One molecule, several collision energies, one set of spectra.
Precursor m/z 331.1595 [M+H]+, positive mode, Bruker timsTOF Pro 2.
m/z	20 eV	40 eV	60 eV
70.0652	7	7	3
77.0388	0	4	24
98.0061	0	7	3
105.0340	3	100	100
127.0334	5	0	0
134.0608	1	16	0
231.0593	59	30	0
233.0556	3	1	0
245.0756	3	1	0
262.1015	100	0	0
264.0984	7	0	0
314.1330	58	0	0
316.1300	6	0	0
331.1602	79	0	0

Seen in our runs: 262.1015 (C13H16N3OS+) tops the low-energy scan, 105.0340 (C7H5O+) tops the high-energy scan.
1. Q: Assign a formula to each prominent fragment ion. 314.1330 C17H20N3OS+, 262.1015 C13H16N3OS+, 231.0593 C12H11N2OS+, 134.0608 C8H8NO+, 105.0340 C7H5O+, 77.0388 C6H5+
2. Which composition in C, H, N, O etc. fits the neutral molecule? C17H22N4OS
3. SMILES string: CN(Cc1csc(CNC(=O)c2ccccc2)n1)C1CC(N)C1
